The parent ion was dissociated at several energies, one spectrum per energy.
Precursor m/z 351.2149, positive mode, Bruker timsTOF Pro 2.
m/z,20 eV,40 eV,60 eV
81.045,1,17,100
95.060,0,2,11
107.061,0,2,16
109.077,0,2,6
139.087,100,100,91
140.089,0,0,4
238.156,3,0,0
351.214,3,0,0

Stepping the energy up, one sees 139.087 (C7H11N2O+) lose its lead to 81.045 (C4H5N2+).
1. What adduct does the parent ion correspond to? [M+H]+
2. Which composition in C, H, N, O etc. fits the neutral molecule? C16H26N6O3
3. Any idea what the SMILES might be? CCn1c(C2CC(OC)CN2Cc2cnn(CCOC)c2)n[nH]c1=O
